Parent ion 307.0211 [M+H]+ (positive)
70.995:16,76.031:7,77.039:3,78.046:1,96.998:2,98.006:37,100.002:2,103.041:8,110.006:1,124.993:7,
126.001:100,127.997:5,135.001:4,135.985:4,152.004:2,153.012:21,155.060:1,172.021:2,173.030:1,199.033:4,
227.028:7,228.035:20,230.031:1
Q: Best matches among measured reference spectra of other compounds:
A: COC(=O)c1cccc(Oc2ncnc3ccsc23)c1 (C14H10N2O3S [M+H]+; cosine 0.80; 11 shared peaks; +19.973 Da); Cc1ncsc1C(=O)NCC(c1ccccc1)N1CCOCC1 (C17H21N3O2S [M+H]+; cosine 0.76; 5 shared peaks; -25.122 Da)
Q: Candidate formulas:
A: C13H7F5OS (+0.2 ppm), C13H10N2O3S2 (+1.8 ppm), C7H13Cl2FN4O2S (+5.9 ppm); 81 CHNOPSFCl formulas within 10 ppm
Q: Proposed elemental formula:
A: C13H10N2O3S2
Q: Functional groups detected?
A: sulfone, benzene ring, thiophene, pyrimidine
Q: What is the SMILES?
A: c12sccc1ncnc2Oc1ccc(S(C)(=O)=O)cc1
Q: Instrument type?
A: Bruker timsTOF Pro 2
Q: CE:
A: 60 eV
Q: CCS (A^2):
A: 174.7
